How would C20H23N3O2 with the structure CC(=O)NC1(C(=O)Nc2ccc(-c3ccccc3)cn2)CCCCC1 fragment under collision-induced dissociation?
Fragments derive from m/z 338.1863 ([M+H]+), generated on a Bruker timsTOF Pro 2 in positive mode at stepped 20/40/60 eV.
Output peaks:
- High (over 30%): 98.097 154.066 171.092 320.176
- Mid (5 to 30%): 127.055 140.107 195.092 338.187
